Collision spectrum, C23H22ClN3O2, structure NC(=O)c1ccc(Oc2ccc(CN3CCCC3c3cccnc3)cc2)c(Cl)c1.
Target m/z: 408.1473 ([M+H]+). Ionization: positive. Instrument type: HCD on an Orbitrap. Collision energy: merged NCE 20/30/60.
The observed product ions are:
80.049,11% "C5H6N+"; 92.049,3% "C6H6N+"; 106.065,2% "C7H8N+"; 134.096,4% "C9H12N+"; 153.070,2%; 154.078,4%; 182.073,5%; 189.047,10% "C12H10Cl+"; 215.026,2% "C13H8ClO+"; 217.042,2% "C13H10ClO+"; 260.048,100% "C14H11ClNO2+"; 408.148,14% "C23H23ClN3O2+"
